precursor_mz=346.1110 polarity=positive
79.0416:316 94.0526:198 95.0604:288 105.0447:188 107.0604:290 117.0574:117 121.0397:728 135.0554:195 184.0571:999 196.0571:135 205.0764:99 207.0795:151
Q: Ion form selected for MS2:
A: [M+H]+
Q: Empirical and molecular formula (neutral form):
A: C16H13F2N5O2
Q: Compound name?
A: 1-[4-(difluoromethoxy)phenyl]-5-methyl-N-(3-pyridinyl)-1H-1,2,3-triazole-4-carboxamide
Q: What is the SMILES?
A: c1(NC(=O)c2nnn(-c3ccc(OC(F)F)cc3)c2C)cccnc1
Q: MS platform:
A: Orbitrap ID-X
Q: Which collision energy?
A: 60% (normalized)
